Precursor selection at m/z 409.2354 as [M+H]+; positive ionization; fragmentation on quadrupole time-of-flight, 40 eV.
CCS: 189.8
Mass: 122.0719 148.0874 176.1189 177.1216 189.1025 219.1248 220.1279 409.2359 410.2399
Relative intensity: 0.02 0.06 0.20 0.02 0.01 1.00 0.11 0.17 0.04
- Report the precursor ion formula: C22H29N6O2+
- Fragmentation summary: 219.1248 C11H15N4O+, 176.1189 C10H14N3+, 148.0874 C8H10N3+
- State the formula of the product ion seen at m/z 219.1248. C11H15N4O+
- Predicted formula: C22H28N6O2
- Anyone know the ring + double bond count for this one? 12
- Substructures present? amide, aniline nitrogen, pyridine, piperidine
- Output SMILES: Cc1ccc(N2CCCC(NC(=O)C(=O)N3CCC(c4ccncc4)CC3)C2)nn1
